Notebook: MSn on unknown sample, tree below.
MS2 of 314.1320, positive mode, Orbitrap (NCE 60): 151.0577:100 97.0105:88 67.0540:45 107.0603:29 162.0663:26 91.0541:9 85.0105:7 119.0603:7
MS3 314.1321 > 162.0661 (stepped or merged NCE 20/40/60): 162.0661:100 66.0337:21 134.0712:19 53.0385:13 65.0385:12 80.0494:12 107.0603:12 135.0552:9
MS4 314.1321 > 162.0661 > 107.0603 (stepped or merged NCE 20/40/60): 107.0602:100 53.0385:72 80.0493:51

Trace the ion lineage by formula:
C17H20N3OS+ -(C9H12S)-> C8H8N3O+ -(C2HNO)-> C6H7N2+
Adduct: [M+H]+
Formula: C17H19N3OS
Smiles: O=C(N1CCc2ncncc2C1)C1(c2cccs2)CCCC1
